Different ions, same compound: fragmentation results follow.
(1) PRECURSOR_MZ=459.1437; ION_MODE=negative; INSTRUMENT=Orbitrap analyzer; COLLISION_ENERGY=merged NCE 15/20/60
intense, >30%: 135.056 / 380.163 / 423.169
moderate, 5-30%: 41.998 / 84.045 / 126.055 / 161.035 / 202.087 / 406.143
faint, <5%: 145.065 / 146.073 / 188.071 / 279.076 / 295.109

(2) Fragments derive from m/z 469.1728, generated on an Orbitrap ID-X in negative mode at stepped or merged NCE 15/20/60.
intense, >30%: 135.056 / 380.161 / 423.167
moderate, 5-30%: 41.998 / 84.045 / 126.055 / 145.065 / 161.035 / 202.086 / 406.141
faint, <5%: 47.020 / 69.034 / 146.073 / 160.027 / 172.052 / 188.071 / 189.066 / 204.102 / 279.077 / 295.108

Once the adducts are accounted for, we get 424.1743 from 459.1437 as [M+Cl]-; 424.1746 from 469.1728 as [M+HCOO]-.
FORMULA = C22H24N4O5
FRAGMENTS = from the [M+HCOO]- precursor, 423.167 C22H23N4O5-; 380.161 C21H22N3O4-; 202.086 C12H12NO2-; 161.035 C8H5N2O2-; 84.045 C4H6NO-
SMILES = O=C(Nc1cccc(C(=O)NC(N)=O)c1)C1CCC(=O)N(C)C1c1ccc(OC)cc1
